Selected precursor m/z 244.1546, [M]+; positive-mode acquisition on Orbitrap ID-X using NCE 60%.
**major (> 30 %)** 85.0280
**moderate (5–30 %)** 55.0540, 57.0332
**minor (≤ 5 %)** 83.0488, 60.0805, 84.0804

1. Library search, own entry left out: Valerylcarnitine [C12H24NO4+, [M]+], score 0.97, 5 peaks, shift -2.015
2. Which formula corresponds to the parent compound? C12H22NO4+
3. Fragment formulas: 85.0280 C4H5O2+; 83.0488 C5H7O+; 60.0805 C3H10N+; 57.0332 C3H5O+; 55.0540 C4H7+
4. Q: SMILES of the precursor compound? CC=C(C)C(=O)OC(CC(=O)O)C[N+](C)(C)C
5. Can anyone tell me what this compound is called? Tigloyl-L-carnitine (chloride)
